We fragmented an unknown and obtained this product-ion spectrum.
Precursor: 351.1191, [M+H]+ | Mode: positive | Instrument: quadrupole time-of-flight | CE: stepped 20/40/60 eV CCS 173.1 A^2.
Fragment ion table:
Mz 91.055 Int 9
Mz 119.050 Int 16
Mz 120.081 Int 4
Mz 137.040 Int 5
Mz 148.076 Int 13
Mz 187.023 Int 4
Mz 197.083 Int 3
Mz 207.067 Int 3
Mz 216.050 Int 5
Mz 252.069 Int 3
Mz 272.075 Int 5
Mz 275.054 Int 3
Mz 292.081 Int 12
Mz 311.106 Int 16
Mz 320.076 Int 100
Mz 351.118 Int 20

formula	C15H13F3N6O
smiles	CNC(=O)c1cccc(CNc2nc(C(F)(F)F)nc3[nH]cnc23)c1
